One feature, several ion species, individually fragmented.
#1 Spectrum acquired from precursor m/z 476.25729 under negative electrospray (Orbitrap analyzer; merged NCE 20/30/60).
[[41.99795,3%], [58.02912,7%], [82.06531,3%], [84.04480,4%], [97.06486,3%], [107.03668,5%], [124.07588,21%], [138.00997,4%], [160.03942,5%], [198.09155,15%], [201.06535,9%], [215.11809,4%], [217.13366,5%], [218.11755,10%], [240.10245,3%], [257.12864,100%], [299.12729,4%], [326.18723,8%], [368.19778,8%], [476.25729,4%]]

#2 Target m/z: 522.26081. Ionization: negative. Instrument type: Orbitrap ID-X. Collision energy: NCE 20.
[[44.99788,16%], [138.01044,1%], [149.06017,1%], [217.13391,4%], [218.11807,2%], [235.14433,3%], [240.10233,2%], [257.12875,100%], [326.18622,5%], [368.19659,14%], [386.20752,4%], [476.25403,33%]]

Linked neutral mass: 477.2646 from 476.25729 as [M-H]-, 477.2626 from 522.26081 as [M+HCOO]-
1. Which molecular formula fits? C28H35N3O4
2. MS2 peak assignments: from the [M+HCOO]- precursor, 476.25403 C28H34N3O4-; 368.19659 C21H26N3O3-; 326.18622 C19H24N3O2-; 257.12875 C15H17N2O2-; 217.13391 C13H17N2O-
3. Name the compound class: Benzenoids > Benzene and substituted derivatives > Benzoic acids and derivatives
4. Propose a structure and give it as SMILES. COc1ccc(C(=O)N(C2CCCC2)C2(C(=O)NCc3ccccc3)CCN(C(C)=O)CC2)cc1
5. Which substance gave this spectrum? 1-ACETYL-N-BENZYL-4-(N-CYCLOPENTYL4-METHOXYBENZAMIDO)PIPERIDINE-4-CARBOXAMIDE
